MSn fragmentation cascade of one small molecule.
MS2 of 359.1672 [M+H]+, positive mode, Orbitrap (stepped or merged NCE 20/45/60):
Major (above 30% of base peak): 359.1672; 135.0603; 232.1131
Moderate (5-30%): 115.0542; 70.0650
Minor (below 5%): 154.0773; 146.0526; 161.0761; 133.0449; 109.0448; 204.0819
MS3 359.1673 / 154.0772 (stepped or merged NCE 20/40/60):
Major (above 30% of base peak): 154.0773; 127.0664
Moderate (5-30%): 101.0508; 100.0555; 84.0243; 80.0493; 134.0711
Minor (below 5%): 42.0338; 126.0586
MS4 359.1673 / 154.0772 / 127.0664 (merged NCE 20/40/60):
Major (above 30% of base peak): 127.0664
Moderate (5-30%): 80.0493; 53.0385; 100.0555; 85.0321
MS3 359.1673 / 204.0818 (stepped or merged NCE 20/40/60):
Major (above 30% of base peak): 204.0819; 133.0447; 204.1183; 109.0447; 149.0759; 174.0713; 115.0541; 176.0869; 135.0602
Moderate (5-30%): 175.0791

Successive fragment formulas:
C19H21F2N4O+, minus C12H12FNO gives C7H9FN3+, minus CHN gives C6H8FN2+
C19H21F2N4O+, minus C7H10FN3 gives C12H11FNO+
Q: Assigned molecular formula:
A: C19H20F2N4O
Q: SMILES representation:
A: c1(C2(C(=O)N3CCN(c4ncnc(C)c4F)CC3)CC2)ccc(F)cc1
